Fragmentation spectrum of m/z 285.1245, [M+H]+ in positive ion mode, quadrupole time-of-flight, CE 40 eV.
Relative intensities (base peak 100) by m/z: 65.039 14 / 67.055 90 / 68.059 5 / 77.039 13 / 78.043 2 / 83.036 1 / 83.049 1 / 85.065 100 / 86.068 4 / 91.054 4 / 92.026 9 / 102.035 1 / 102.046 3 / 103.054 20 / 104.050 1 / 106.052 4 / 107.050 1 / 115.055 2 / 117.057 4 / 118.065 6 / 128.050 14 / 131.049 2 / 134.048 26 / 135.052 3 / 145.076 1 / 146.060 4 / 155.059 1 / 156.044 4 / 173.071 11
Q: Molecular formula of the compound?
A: C16H16N2O3
Q: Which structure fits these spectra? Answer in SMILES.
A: C#CCOc1cccc(-c2noc(C3CCOCC3)n2)c1
